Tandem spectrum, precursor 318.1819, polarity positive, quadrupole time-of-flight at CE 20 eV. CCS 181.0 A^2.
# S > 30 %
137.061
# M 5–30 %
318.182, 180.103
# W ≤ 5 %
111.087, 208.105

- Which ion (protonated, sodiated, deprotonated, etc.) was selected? [M+H]+
- Exact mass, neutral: 317.1739
- Which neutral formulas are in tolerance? C17H23N3O3 (+2.2 ppm), C12H24ClN7O (+4.8 ppm), C12H23F4N3O2 (+6.3 ppm), C17H26ClF2N (+7.7 ppm), C12H21F2N7O (-9.3 ppm); 22 CHNOPSFCl formulas within 10 ppm
- Chemical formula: C17H23N3O3
- Fragment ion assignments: 180.103 C10H14NO2+, 137.061 C8H9O2+
- In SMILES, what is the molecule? CCc1cc(C)c(C(=O)NC(C)c2nc(C3CCCC3)no2)o1
- Compound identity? N-[1-(3-cyclopentyl-1,2,4-oxadiazol-5-yl)ethyl]-5-ethyl-3-methylfuran-2-carboxamide
